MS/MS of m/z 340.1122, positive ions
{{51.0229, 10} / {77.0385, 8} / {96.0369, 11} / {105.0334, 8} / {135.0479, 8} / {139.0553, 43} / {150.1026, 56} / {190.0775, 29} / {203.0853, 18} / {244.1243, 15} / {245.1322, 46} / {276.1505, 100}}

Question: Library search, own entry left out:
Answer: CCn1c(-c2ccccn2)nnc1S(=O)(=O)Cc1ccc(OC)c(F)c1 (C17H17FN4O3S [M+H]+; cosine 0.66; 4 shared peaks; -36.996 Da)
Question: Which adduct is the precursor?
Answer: [M+H]+
Question: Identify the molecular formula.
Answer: C15H18FN3O3S
Question: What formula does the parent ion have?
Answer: C15H19FN3O3S+
Question: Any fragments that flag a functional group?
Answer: 77.0385 = phenyl
Question: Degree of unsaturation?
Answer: 8
Question: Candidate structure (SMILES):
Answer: COc1ccc(CS(=O)(=O)c2nnc3n2CCCCC3)cc1F
Question: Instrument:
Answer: Orbitrap ID-X, MSn scans merged into one pseudo-MS2
Question: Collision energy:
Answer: merged NCE 15/20/40/60
